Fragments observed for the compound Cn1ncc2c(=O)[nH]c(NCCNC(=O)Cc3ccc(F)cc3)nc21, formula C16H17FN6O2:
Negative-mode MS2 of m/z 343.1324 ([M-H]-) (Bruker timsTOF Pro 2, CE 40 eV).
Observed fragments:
84.0569 93
164.0581 170
190.0738 109
207.0995 999
CCS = 192.6
